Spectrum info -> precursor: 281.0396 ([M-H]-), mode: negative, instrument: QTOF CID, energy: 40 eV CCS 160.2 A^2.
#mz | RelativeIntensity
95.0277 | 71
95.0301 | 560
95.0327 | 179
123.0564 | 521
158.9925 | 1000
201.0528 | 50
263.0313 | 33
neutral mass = 282.0474
formula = C12H11FN2O3S
smiles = Cn1cccc(NS(=O)(=O)c2ccc(F)cc2)c1=O
